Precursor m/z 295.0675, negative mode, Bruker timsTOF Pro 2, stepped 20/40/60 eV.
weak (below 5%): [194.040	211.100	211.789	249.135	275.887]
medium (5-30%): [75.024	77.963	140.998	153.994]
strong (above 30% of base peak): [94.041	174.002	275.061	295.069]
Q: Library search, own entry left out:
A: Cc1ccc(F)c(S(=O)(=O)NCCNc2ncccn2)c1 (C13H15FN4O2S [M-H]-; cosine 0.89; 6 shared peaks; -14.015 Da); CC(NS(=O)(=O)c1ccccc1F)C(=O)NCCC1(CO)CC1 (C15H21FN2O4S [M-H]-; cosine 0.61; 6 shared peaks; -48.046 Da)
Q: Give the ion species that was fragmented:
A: [M-H]-
Q: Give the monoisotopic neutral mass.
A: 296.0743
Q: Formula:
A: C12H13FN4O2S
Q: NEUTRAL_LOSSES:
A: FH (hydrogen fluoride) to 275.061
Q: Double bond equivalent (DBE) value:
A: 8
Q: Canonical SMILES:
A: O=S(=O)(NCCNc1ncccn1)c1ccccc1F
